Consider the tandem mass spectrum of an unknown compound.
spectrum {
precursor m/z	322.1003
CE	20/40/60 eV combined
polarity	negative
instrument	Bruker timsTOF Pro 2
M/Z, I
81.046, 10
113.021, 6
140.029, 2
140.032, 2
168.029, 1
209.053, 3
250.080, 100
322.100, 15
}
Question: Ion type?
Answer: [M-H]-
Question: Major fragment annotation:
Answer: 250.080 C12H10F2N3O-; 113.021 C6H3F2-; 81.046 C4H5N2-
Question: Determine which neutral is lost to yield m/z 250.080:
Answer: C3H4O2
Question: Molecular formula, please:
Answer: C15H15F2N3O3
Question: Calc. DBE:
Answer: 9
Question: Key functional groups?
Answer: carboxylic acid, amide, benzene ring, pyrazole, aryl fluoride
Question: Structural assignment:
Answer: Fc1ccc(CN(CCC(=O)O)C(=O)c2cnn(C)c2)cc1F
